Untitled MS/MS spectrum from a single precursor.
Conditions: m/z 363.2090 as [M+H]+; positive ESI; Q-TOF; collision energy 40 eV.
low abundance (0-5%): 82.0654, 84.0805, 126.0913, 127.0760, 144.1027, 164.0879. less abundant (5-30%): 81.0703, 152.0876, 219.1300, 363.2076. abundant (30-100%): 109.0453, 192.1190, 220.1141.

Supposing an [M+H]+ ion, M works out to 363.2090 - 1.0073 = 362.2017 Da.
Accurate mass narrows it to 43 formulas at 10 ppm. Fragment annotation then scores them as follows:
C20H27FN2O3 +3.2 ppm, 99%
C18H24F2N6 -3.7 ppm, 77%
C14H28FN6O2P +6.0 ppm, 72%
C13H24F2N8O2 +7.4 ppm, 72%
C15H30N4O4S +8.1 ppm, 72%
Discriminating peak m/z 127.0760: C20H27FN2O3 explains as C7H11O2+; C18H24F2N6 has no candidate.
We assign C20H27FN2O3, which fits the MS/MS peaks best (+3.2 ppm; RDBE = 8).
So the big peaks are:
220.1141 C13H15FNO+, loss of C7H13NO2
219.1300 C13H16FN2+, loss of C7H12O3
192.1190 C12H15FN+, loss of C8H13NO3
152.0876 C9H11FN+, loss of C11H17NO3
109.0453 C7H6F+, loss of C13H22N2O3; fluorobenzyl
81.0703 C6H9+, loss of C14H19FN2O3
It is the C20H27FN2O3 compound drawn as O=C(O)C1CCC(NC(=O)C2CCCN(Cc3cccc(F)c3)C2)CC1.
